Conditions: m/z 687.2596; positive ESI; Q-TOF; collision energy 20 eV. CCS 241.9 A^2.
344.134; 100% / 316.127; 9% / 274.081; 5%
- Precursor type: [2M+H]+
- Give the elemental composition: C14H16F3N5O2
- Groups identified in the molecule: amide; methoxy; benzene ring; trifluoromethyl
- Putative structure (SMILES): COc1ccc(C(=O)N(CC(F)(F)F)C(C)C)cc1-n1cnnn1
- Compound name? 4-methoxy-N-(propan-2-yl)-3-(1H-1,2,3,4-tetrazol-1-yl)-N-(2,2,2-trifluoroethyl)benzamide
